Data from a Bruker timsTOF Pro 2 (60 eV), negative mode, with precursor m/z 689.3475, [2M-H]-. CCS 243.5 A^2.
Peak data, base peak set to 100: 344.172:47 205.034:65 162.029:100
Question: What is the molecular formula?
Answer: C15H22F3N5O
Question: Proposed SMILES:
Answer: CC(NC(=O)N1CCC(C2CCCC2)C1)c1nnc(C(F)(F)F)[nH]1
